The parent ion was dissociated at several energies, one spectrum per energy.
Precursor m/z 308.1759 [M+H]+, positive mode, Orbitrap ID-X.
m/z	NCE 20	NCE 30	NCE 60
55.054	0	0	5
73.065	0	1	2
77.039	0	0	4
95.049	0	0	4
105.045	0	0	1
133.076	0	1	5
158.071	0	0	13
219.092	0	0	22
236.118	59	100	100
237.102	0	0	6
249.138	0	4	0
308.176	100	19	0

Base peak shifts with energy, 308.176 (C19H22N3O+) first, then 236.118 (C15H14N3+) at the top of the ramp.
{"fragments": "236.118 C15H14N3+; 219.092 C15H11N2+; 158.071 C9H8N3+", "formula": "C19H21N3O", "smiles": "Cc1ccc2nc(NC(C)(C)CO)nc(-c3ccccc3)c2c1"}
